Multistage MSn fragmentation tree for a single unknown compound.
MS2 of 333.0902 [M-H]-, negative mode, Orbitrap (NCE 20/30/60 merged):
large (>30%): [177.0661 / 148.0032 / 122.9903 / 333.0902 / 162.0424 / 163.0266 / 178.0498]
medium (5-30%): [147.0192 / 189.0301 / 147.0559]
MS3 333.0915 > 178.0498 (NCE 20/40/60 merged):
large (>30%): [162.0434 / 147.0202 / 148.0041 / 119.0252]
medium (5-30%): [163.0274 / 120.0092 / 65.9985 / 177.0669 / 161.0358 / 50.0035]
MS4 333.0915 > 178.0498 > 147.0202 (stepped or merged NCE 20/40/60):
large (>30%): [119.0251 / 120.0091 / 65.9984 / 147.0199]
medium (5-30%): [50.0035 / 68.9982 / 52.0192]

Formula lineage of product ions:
C16H17N2O4S- -(C7H9NOS)-> C9H8NO3-
Question: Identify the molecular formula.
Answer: C16H18N2O4S
Question: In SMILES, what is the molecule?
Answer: COc1cc(OC)c(OC)cc1C=NNC(=O)Cc1cccs1
